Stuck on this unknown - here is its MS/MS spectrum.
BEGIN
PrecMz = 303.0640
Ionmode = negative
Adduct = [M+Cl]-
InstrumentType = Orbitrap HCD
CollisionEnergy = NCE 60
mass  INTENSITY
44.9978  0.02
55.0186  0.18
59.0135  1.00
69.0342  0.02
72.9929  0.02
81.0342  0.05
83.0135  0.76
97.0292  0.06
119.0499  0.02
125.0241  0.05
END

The [M+Cl]- assignment implies a neutral mass of 303.0640 - 34.9694 = 268.0946 Da.
Only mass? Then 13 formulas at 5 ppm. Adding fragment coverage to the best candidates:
C13H16O6 -0.3 ppm, 100%
C11H18F2O3S +0.5 ppm, 99%
C7H17N4O5P +3.5 ppm, 98%
C10H17FO7 -4.6 ppm, 57%
C14H17FO2S +4.7 ppm, 97%
Parsimony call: C13H16O6 (-0.3 ppm, RDBE 6) beats C11H18F2O3S, which covers the fragments equally but needs more heteroatom kinds.
Interpreting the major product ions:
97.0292 C5H5O2-, loss of C8H11ClO4
83.0135 C4H3O2-, loss of C9H13ClO4
81.0342 C5H5O-, loss of C8H11ClO5
59.0135 C2H3O2-, loss of C11H13ClO4; acetate or sugar cross-ring ion
55.0186 C3H3O-, loss of C10H13ClO5
Proposed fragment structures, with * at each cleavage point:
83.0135 *C1CC(=O)OC1*
The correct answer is (4R,5S)-4-hydroxy-5-[(1S,2R,3R)-1,2,3-trihydroxy-3-phenylpropyl]oxolan-2-one, C13H16O6, SMILES O=C1CC(O)C(C(O)C(O)C(O)c2ccccc2)O1.
Name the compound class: Organoheterocyclic compounds > Lactones > Gamma butyrolactones
